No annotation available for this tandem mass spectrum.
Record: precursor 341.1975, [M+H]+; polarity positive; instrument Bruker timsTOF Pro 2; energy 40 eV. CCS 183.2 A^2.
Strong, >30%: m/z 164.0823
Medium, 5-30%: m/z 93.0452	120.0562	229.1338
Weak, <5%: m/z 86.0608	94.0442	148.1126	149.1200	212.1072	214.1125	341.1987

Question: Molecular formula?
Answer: C19H24N4O2
Question: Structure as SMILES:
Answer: n1ccc(C(=O)N(C)c2cccc(C(C)C)c2)nc1N1CCOCC1
